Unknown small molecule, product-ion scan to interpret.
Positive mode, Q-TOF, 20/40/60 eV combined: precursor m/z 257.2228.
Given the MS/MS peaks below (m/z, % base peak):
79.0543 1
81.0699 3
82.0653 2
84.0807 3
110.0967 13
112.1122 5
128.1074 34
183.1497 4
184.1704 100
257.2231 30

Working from [M+H]+: M = 257.2228 - 1.0073 = 256.2155 Da.
C14H28N2O2 (+1.7 ppm, RDBE 2) is the single formula within the 10 ppm limit.
Key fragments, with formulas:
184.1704 C11H22NO+, loss of C3H7NO
183.1497 C10H19N2O+, loss of C4H10O
128.1074 C7H14NO+, loss of C7H15NO
112.1122 C7H14N+, loss of C7H15NO2
110.0967 C7H12N+, loss of C7H17NO2
Likely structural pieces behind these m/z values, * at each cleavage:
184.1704 *C(C)N1CCC(OCC(C)C)CC1
183.1497 *C1CCN(C(C)C(=O)N(C)C)CC1
128.1074 *OC1CCN(C(*)C)CC1
112.1122 *C1CCN(C(*)C)CC1
With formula C14H28N2O2, the structure that explains the spectrum is CC(C)COC1CCN(C(C)C(=O)N(C)C)CC1.
